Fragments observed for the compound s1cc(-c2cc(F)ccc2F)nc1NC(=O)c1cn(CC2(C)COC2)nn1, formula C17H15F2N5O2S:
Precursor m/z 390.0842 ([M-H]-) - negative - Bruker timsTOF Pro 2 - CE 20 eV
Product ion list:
- FAINT: 191.008 [C9H4FN2S-],362.077
- MODERATE: 342.072,390.085 [C17H14F2N5O2S-],235.015,304.073
- INTENSE: 211.015 [C9H5F2N2S-]
CCS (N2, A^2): 199.2
